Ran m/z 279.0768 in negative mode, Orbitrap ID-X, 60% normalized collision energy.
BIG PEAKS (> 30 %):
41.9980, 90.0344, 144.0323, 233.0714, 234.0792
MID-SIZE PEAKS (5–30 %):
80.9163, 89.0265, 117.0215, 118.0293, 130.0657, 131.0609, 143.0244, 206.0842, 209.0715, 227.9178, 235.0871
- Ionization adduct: [M-H]-
- What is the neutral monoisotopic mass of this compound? 280.0848
- Determine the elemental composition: C16H12N2O3
- What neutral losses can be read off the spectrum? CO2 (carbon dioxide) to 235.0871, CH2O2 (formic acid (or H2O + CO)) to 233.0714
- Identify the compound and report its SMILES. c1cc(C(=O)O)ccc1-c1nc(-c2ccc(C)cc2)no1
